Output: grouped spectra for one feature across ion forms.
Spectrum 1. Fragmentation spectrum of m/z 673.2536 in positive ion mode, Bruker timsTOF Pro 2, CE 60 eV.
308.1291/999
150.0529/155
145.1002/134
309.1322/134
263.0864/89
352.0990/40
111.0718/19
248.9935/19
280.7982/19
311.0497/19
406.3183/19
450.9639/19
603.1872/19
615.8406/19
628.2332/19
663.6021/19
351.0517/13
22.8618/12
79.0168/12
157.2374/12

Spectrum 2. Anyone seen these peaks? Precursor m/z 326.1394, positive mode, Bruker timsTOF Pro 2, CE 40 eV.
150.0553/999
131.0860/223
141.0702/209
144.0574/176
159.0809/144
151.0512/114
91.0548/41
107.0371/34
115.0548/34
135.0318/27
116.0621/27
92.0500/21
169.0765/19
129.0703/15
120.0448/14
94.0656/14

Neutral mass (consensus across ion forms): 325.1322 from 673.2536 as [2M+Na]+, 325.1321 from 326.1394 as [M+H]+
Q: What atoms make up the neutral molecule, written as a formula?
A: C19H19NO4
Q: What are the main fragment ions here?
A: from the [2M+Na]+ precursor, 308.1291 C19H18NO3+
Q: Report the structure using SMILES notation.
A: COc1cc(NC(=O)C2CC2c2cccc(C)c2)ccc1C(=O)O
